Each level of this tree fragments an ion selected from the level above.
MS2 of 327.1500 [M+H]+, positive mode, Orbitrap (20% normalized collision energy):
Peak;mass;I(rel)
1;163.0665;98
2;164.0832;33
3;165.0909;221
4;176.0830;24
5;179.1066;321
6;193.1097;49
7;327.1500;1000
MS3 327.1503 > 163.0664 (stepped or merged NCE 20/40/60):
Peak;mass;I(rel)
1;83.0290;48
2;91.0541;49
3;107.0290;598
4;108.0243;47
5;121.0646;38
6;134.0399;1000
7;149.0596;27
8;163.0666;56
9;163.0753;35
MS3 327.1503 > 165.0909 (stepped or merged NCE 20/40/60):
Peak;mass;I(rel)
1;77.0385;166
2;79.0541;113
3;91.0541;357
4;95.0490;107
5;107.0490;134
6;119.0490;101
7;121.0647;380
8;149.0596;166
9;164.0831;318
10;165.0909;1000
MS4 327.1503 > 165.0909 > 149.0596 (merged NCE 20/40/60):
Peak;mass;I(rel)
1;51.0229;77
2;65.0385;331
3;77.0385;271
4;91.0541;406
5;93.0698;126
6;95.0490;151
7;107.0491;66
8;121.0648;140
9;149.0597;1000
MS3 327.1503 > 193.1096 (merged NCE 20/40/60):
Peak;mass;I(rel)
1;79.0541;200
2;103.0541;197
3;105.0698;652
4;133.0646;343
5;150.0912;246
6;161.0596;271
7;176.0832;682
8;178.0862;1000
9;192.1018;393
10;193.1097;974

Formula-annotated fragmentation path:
C19H20FN2O2+ -(C10H12O2)-> C9H8FN2+
C19H20FN2O2+ -(C9H7FN2)-> C10H13O2+ -(CH4)-> C9H9O2+
C19H20FN2O2+ -(C8H5FN)-> C11H15NO2+
formula	C19H19FN2O2
smiles	COc1cc2c(cc1OC)CN(Cc1ccc(C#N)cc1F)CC2
